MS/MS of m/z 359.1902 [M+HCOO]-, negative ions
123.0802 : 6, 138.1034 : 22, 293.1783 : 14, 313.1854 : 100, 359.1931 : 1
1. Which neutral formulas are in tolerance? C15H24F2N4O (+0.6 ppm), C18H23FN4 (+4.2 ppm), C15H27FN4S (-6.5 ppm); 17 CHNOPSFCl formulas within 10 ppm
2. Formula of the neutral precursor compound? C15H24F2N4O
3. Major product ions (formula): 313.1854 C15H23F2N4O-, 293.1783 C15H22FN4O-, 138.1034 C7H12N3-
4. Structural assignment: CC(C)c1nn(C)cc1NC(=O)NCCC1CCC(F)(F)C1
5. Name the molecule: 1-[2-(3,3-difluorocyclopentyl)ethyl]-3-[1-methyl-3-(propan-2-yl)-1H-pyrazol-4-yl]urea
6. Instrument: Bruker timsTOF Pro 2
7. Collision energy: stepped 20/40/60 eV
8. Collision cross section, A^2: 191.1
